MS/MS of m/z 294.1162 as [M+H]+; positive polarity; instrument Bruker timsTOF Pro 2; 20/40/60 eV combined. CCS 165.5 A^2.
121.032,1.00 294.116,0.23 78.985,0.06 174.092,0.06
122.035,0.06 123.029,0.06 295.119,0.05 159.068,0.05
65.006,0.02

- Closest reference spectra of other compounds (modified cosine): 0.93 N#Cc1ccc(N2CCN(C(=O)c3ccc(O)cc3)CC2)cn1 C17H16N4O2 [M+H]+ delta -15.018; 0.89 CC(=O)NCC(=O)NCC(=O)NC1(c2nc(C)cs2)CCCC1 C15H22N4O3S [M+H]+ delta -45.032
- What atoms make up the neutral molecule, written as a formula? C15H19NO3S
- Groups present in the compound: sulfone; benzene ring; pyridine
- Structure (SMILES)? CCc1cc(OCCCS(C)(=O)=O)c2ccccc2n1
- Substance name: 2-ethyl-4-(3-methanesulfonylpropoxy)quinoline
